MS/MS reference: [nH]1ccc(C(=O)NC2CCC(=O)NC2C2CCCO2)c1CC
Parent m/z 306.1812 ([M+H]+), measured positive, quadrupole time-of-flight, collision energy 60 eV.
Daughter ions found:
strong (>30%): 122.061 [C7H8NO+] 94.066 [C6H8N+]
medium (5-30%): 107.037 [C6H5NO+] 79.042 [C5H5N+] 77.039 [C6H5+]
weak (<5%): 93.057 82.041 104.050 [C7H6N+]
